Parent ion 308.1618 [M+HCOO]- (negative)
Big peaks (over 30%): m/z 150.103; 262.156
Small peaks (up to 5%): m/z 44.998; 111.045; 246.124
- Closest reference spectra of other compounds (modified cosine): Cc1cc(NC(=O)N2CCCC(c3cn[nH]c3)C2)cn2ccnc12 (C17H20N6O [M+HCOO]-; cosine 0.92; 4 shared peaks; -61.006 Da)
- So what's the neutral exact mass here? 263.1634
- Formulas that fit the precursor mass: C14H21N3O2 (+0.8 ppm), C7H21N9S (-1.8 ppm), C11H22FN3O3 (-3.5 ppm), C9H22ClN7 (+4.1 ppm)
- What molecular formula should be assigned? C14H21N3O2
- Determine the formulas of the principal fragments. 262.156 C14H20N3O2-; 246.124 C13H16N3O2-; 150.103 C8H12N3-
- From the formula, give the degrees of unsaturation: 6
- Putative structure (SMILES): CC(C)(C)c1ncc(NC(=O)C2CCOCC2)cn1
- Which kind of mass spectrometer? Orbitrap ID-X
- CE: NCE 15/20/60 merged
